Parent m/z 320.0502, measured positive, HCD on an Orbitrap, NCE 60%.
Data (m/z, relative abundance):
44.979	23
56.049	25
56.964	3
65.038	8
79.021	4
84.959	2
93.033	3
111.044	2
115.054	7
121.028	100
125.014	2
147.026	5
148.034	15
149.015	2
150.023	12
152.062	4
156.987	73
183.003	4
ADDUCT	[M+H]+
FORMULA	C16H14ClNO2S
SMILES	O=C1NC(CCSc2ccc(Cl)cc2)Oc2ccccc21
